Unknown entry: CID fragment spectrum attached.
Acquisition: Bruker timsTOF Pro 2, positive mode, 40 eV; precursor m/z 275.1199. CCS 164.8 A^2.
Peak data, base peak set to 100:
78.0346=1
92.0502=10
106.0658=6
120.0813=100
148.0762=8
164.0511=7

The [M+H]+ assignment implies a neutral mass of 275.1199 - 1.0073 = 274.1126 Da.
Of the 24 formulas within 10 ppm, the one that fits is C15H15FN2O2 (+3.2 ppm, RDBE 9).
Explaining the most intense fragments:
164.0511 C9H7FNO+, loss of C6H9NO
148.0762 C9H10NO+, loss of C6H6FNO
120.0813 C8H10N+, loss of C7H6FNO2
The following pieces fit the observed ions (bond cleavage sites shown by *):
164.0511 *CCC(=O)Nc1cc(F)ccc1*
148.0762 *C(=O)CCCc1ccccn1
120.0813 *CCCc1ccccn1
Answer: C15H15FN2O2, O=C(CCCc1ccccn1)Nc1cc(F)ccc1O
